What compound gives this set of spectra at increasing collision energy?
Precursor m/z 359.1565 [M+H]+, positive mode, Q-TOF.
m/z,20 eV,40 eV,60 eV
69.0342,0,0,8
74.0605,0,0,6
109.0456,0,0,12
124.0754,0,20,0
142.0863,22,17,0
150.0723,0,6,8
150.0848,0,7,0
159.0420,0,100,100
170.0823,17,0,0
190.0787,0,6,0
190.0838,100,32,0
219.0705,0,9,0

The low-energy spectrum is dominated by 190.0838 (C9H11F3N+), the high-energy spectrum by 159.0420 (C8H6F3+).
Q: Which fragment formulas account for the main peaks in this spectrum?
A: 190.0838 C9H11F3N+, 170.0823 C8H12NO3+, 159.0420 C8H6F3+, 142.0863 C7H12NO2+, 124.0754 C7H10NO+
Q: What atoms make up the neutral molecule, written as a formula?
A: C17H21F3N2O3
Q: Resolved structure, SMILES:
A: c1cccc(C(F)(F)F)c1CN(C)C(=O)C(NC(=O)C1CC1)C(C)O
